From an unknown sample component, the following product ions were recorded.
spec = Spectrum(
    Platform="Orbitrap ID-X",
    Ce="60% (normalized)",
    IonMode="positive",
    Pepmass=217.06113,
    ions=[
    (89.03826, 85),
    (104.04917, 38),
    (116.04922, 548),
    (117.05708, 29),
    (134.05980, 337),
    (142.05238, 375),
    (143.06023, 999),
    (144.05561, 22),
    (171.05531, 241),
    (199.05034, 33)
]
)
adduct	[M+H]+
neutral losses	H2O (water) to 199.05034, CH2O2 (formic acid (or H2O + CO)) to 171.05531
formula	C11H8N2O3
smiles	O=C(O)c1ccc(-c2cccnc2)[nH]c1=O
